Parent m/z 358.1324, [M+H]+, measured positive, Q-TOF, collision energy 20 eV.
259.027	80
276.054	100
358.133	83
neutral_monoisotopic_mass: 357.1244. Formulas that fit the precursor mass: C12H20ClN9S (+0.1 ppm), C19H20ClN3O2 (+2.0 ppm), C17H19N5O2S (-2.3 ppm), C10H21F5N3O3P (+3.0 ppm), C13H21F2NO8 (+4.5 ppm); 72 CHNOPSFCl formulas within 10 ppm. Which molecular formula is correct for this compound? C19H20ClN3O2. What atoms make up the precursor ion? C19H21ClN3O2+. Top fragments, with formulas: 276.054 C13H11ClN3O2+, 259.027 C13H8ClN2O2+. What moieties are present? amide, benzene ring, pyridine, aryl chloride. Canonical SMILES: O=C(Nc1ccc(Cl)c(C(=O)NC2CCCCC2)c1)c1ccncc1.
